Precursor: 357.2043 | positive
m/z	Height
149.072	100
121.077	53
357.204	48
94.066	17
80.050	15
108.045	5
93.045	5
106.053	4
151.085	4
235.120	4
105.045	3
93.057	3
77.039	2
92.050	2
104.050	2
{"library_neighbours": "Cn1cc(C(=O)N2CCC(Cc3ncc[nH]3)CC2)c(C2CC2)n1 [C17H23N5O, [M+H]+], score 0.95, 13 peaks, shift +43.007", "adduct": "[M+H]+", "neutral_mass": "356.1961", "formula": "C18H24N6O2", "precursor_ion": "C18H25N6O2+", "fragments": "235.120 C11H15N4O2+; 151.085 C8H11N2O+; 149.072 C8H9N2O+; 121.077 C7H9N2+; 106.053 C6H6N2+; 105.045 C6H5N2+; 93.045 C5H5N2+; 80.050 C5H6N+", "name": "6-[1-(3-cyclopropyl-1-methyl-1H-pyrazole-4-carbonyl)pyrrolidin-3-yl]-2-(dimethylamino)pyrimidin-4-ol", "smiles": "CN(C)c1nc(O)cc(C2CCN(C(=O)c3cn(C)nc3C3CC3)C2)n1", "instrument": "Bruker timsTOF Pro 2", "collision_energy": "20/40/60 eV combined", "ccs": "186.2"}
